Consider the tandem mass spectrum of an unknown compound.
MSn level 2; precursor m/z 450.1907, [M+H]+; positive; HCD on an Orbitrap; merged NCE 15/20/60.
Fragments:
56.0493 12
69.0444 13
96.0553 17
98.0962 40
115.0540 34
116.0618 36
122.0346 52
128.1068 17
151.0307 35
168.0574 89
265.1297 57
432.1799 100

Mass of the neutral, [M+H]+ basis: 450.1907 - 1.0073 = 449.1834 Da
87 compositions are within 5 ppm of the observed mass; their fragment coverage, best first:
C16H25F2N7O6 0.0 ppm, 100%
C21H28ClN5O4 +1.0 ppm, 100%
C17H29FN5O6P -1.2 ppm, 100%
C20H28N5O5P +1.4 ppm, 100%
The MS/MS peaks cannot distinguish C21H28ClN5O4 from C16H25F2N7O6. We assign C21H28ClN5O4 (+1.0 ppm error, RDBE 10).
The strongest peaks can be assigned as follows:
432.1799 C21H27ClN5O3+, loss of water (H2O)
265.1297 C12H17N4O3+, loss of C9H12ClNO
168.0574 C9H11ClN+, loss of C12H18N4O4
151.0307 C9H8Cl+, loss of C12H21N5O4
128.1068 C7H14NO+, loss of C14H15ClN4O3
122.0346 C5H4N3O+, loss of C16H25ClN2O3
116.0618 C9H8+, loss of C12H21ClN5O4
115.0540 C9H7+, loss of C12H22ClN5O4
98.0962 C6H12N+, loss of C15H17ClN4O4
Structural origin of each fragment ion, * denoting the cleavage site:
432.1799 *C(C)(CNC(=O)Nc1cnn(CC(=O)N2CC(C)OC(C)C2)c1)c1cccc(Cl)c1
265.1297 *C(=O)Nc1cnn(CC(=O)N2CC(C)OC(C)C2)c1
168.0574 *NCC(*)(C)c1cccc(Cl)c1
151.0307 *CC(*)(C)c1cccc(Cl)c1
Our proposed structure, Clc1cccc(C(C)(O)CNC(=O)Nc2cnn(CC(=O)N3CC(C)OC(C)C3)c2)c1, matches the formula C21H28ClN5O4.
